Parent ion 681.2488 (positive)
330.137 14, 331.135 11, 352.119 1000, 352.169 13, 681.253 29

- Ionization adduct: [2M+Na]+
- What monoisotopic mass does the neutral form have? 329.1297
- Formula: C15H23NO5S
- Assign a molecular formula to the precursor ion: C30H46N2NaO10S2+
- MS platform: Bruker timsTOF Pro 2
- CE: 20 eV
- Collision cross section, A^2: 239.2
